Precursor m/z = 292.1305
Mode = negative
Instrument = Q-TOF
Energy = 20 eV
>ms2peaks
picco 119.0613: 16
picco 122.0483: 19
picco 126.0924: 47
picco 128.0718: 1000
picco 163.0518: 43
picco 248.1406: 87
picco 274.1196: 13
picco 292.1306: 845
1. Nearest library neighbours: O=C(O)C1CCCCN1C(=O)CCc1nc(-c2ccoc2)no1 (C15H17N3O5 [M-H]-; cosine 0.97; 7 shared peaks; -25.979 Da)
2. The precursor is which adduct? [M-H]-
3. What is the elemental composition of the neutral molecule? C14H19N3O4
4. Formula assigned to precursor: C14H18N3O4-
5. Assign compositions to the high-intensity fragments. 248.1406 C13H18N3O2-, 163.0518 C8H7N2O2-, 128.0718 C6H10NO2-, 126.0924 C7H12NO-
6. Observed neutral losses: CO2 (carbon dioxide) to 248.1406
7. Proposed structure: O=C(O)C1CCCCN1C(=O)CCc1nc(C2CC2)no1
